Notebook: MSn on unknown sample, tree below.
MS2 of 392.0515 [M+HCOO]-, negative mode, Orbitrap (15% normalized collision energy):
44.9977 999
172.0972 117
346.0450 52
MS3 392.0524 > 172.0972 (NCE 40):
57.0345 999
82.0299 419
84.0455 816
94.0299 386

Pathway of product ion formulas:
C15H20BrFNO5- -(C7H6BrFO2)-> C8H14NO3-
formula: C14H19BrFNO3
smiles: CC(O)(CN1CC(O)CC1CO)c1ccc(Br)cc1F
name: (3R,5S)-1-[2-(4-bromo-2-fluorophenyl)-2-hydroxypropyl]-5-(hydroxymethyl)pyrrolidin-3-ol
